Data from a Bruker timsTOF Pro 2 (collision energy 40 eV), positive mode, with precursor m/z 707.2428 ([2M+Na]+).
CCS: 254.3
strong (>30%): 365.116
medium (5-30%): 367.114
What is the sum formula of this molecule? C16H18N6OS.
